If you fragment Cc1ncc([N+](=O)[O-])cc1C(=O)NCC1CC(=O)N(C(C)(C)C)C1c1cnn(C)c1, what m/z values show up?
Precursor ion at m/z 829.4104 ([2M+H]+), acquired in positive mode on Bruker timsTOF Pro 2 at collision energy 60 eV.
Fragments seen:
strong (>30%): 178.0981
medium (5-30%): 234.1619 166.0993 161.0717 165.0299
weak (<5%): 96.0452 136.0958 121.0751 222.1632 166.1080 83.0610
CCS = 284.1
